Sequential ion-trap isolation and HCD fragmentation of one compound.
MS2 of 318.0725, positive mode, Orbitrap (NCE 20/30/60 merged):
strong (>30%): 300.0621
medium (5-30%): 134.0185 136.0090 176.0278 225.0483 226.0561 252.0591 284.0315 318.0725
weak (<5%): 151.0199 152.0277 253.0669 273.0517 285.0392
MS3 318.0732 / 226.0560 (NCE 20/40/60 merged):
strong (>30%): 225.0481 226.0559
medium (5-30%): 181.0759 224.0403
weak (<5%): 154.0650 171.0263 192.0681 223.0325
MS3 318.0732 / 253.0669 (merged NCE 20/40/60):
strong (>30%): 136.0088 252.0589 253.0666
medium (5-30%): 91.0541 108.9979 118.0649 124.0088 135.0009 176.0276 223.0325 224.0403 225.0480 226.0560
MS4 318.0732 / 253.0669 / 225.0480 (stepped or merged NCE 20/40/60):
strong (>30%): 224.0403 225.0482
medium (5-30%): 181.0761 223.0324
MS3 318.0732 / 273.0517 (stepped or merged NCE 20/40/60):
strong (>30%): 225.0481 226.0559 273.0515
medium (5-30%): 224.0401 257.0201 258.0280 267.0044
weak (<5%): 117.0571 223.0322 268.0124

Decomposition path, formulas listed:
C15H16N3OS2+, minus CH5OS gives C14H11N3S+, minus CH2N gives C13H9N2S+
C15H16N3OS2+, minus CH3NO gives C14H13N2S2+
Which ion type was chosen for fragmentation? [M+H]+
Suggest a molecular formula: C15H15N3OS2
Deduced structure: CSc1ccc(C(O)CNc2ncnc3ccsc23)cc1
